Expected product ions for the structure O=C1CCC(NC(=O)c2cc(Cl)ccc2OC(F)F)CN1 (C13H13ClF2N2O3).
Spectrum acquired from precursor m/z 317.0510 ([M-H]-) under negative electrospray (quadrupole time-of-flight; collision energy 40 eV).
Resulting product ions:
tall (above 30% of base peak): 126.996; 267.054 [C12H12ClN2O3-]
medium (5-30%): 170.002
short (below 5%): 151.989 [C7H3ClNO-]; 151.993
